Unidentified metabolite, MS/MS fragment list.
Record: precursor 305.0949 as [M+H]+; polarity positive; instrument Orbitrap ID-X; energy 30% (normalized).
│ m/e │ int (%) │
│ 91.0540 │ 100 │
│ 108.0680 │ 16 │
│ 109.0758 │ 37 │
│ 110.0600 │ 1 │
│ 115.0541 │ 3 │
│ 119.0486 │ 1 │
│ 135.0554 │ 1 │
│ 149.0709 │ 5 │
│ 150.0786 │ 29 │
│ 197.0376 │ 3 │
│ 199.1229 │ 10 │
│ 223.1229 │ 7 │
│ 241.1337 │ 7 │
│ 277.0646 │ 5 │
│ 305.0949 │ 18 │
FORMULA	C15H16N2O3S
SMILES	c1c(C)ccnc1NC(=O)CS(=O)(=O)Cc1ccccc1
